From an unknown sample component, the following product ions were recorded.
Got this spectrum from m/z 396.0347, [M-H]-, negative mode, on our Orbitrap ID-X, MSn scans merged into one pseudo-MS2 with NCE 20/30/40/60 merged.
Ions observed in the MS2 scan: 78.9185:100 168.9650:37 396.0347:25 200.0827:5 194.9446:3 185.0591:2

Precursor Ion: C19H15BrN3O2-
Formula: C19H16BrN3O2
Smiles: c1(-c2ccc(=O)n(C)n2)ccc(NC(=O)Cc2ccc(Br)cc2)cc1
